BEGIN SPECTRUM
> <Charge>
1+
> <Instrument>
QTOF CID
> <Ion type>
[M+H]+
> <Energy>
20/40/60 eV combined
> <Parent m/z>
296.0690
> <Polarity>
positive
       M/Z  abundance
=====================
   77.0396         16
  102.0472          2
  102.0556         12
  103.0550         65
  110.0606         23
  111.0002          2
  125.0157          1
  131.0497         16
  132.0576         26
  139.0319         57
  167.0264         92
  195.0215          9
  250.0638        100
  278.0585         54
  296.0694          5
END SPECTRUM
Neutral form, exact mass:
295.0611
The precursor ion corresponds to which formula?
C14H15ClNO4+
Which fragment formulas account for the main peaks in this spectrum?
278.0585 C14H13ClNO3+, 250.0638 C13H13ClNO2+, 167.0264 C9H8ClO+, 139.0319 C8H8Cl+, 103.0550 C8H7+
Can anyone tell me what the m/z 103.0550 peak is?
C8H7+
Which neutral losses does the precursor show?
H2O (water) to 278.0585; CH2O2 (formic acid (or H2O + CO)) to 250.0638
List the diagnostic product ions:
77.0396 = phenyl
Molecular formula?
C14H14ClNO4
Ring/double-bond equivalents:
8
Functional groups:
carboxylic acid, amide, benzene ring, aryl chloride
Give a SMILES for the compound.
O=C(NC1(C(=O)O)CC1)C1COc2ccc(Cl)cc2C1
